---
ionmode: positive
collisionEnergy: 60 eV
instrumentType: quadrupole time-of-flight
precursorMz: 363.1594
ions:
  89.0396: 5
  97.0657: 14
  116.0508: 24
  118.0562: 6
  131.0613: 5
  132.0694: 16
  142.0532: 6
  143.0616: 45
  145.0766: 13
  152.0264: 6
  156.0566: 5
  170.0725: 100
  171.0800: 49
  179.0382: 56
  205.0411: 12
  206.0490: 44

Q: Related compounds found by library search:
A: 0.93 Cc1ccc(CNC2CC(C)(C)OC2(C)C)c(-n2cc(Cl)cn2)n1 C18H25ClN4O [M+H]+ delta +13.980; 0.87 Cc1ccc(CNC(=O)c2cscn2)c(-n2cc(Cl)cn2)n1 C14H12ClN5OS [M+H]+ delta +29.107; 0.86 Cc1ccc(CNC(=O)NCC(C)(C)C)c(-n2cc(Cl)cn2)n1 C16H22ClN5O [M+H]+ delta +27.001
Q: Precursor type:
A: [M+H]+
Q: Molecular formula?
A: C18H23ClN4O2
Q: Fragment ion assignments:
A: 206.0490 C10H9ClN3+, 145.0766 C9H9N2+, 142.0532 C9H6N2+, 97.0657 C6H9O+, 89.0396 C7H5+
Q: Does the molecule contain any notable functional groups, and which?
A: amide, pyridine, pyrazole, aryl chloride
Q: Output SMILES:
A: Clc1cnn(-c2nc(C)ccc2CNC(=O)CCC2CCCOC2)c1
Q: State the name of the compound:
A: N-{[2-(4-chloro-1H-pyrazol-1-yl)-6-methylpyridin-3-yl]methyl}-3-(oxan-3-yl)propanamide
